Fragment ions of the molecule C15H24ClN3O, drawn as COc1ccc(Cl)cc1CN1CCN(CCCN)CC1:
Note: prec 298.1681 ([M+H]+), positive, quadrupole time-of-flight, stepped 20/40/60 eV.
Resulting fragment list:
(89.039 9%)|(91.054 4%)|(99.000 7%)
(125.016 64%)|(127.032 4%)|(155.027 57%)
(241.110 2%)|(281.142 20%)|(298.169 100%)
CCS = 175.3
